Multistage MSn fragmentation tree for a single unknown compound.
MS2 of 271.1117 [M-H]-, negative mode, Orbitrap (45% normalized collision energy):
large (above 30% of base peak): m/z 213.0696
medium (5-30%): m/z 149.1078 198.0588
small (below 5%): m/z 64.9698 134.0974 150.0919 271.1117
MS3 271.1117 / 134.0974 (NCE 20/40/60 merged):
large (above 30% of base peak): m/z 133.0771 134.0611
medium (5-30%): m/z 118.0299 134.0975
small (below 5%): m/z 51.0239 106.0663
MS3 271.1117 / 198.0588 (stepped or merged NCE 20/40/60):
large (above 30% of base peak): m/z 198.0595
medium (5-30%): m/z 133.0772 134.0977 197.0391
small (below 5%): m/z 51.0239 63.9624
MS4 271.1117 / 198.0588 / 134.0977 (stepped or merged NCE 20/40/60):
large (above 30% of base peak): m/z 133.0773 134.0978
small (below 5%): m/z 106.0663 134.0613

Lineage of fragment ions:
C12H19N2O3S-, minus C3H7NO3S gives C9H12N-
C12H19N2O3S-, minus C3H7NO gives C9H12NO2S-, minus O2S gives C9H12N-
Question: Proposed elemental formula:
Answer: C12H20N2O3S
Question: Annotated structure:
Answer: OC(C)CNS(=O)(=O)c1ccc(C(C)(C)C)nc1
